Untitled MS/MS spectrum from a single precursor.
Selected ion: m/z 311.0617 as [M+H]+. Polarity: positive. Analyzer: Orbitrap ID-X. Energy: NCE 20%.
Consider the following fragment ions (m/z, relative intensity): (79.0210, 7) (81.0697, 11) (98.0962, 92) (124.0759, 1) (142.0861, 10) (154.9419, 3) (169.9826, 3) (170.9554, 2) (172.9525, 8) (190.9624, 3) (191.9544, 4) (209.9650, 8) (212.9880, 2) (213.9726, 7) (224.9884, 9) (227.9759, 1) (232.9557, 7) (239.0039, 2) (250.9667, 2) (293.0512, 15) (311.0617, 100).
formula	C14H15ClN2O2S
smiles	O=C(c1nc2cc(Cl)ccc2s1)N1CCC(CO)CC1
